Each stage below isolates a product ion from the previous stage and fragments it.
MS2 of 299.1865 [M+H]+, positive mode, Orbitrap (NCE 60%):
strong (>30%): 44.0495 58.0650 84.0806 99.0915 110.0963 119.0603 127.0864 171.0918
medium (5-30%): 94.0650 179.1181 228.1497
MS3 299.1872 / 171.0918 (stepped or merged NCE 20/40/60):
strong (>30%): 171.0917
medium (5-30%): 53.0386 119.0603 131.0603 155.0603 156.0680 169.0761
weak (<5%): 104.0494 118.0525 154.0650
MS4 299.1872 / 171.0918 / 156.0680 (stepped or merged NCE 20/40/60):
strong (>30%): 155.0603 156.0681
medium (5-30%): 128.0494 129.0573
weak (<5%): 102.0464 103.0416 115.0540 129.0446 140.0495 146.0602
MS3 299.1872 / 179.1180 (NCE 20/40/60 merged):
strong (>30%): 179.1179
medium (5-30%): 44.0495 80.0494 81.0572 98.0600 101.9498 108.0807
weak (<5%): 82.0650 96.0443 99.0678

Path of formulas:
C17H23N4O+, minus C6H12N2O gives C11H11N2+, minus CH3 gives C10H8N2+
C17H23N4O+, minus C7H8N2 gives C10H15N2O+
{"formula": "C17H22N4O", "smiles": "CN1CCC(N2CCC(c3c[nH]c4ncccc34)CC2)C1=O"}
